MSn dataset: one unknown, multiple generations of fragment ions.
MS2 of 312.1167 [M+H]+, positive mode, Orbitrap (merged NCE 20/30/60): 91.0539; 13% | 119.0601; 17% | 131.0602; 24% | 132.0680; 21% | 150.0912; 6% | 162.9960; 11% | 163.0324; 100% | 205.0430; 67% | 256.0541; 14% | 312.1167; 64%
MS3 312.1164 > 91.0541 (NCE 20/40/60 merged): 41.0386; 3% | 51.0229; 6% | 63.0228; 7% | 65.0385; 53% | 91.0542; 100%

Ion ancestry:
C17H18N3OS+ -(C10H11N3OS)-> C7H7+
FORMULA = C17H17N3OS
SMILES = [nH]1c(CSCC(=O)NCc2ccccc2)nc2ccccc12
